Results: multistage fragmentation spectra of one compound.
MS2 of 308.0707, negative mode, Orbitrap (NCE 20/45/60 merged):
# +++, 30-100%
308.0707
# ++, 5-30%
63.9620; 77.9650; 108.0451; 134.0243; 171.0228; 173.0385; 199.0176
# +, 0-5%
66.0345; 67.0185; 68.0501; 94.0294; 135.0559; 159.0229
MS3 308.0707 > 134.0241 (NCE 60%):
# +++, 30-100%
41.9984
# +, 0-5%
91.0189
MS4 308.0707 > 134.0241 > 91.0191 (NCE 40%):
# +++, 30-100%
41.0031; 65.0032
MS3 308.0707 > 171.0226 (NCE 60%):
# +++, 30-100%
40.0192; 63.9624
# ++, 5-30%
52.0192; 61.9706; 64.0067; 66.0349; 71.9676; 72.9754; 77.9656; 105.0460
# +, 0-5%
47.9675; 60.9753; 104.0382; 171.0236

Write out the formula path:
C13H14N3O4S- -(C6H10N2O2S)-> C7H4NO2- -(CHNO)-> C6H3O-
C13H14N3O4S- -(C7H7NO2)-> C6H7N2O2S-
adduct: [M-H]-
formula: C13H15N3O4S
smiles: CC1=NS(=O)(=O)NC(C)=C1CC(=O)Nc1cccc(O)c1
